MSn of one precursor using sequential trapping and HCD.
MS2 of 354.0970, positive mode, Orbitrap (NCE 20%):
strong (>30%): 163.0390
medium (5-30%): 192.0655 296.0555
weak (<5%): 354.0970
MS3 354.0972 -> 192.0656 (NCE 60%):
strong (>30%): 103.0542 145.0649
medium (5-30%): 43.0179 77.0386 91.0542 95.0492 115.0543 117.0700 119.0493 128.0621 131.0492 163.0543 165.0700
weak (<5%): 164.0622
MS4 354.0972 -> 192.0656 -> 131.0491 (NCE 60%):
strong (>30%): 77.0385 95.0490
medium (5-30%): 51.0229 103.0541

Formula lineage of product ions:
C19H16NO6+ -(C9H6O3)-> C10H10NO3+ -(CH3NO2)-> C9H7O+
1. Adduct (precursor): [M+H]+
2. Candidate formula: C19H15NO6
3. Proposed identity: Acenocoumarol
4. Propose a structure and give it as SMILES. CC(=O)CC(c1ccc([N+](=O)[O-])cc1)c1c(O)c2ccccc2oc1=O
